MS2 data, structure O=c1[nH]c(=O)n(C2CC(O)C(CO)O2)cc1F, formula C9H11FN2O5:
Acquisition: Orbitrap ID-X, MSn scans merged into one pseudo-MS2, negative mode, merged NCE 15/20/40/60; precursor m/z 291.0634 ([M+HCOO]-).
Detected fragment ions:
# Product m/z,int,Ion
245.057,94,C9H10FN2O5-
155.026,31,C6H4FN2O2-
134.025,11,
129.010,5,C4H2FN2O2-
113.016,4,C4H2FN2O-
112.020,12,
106.030,2,
44.998,10,
41.998,100,CNO-
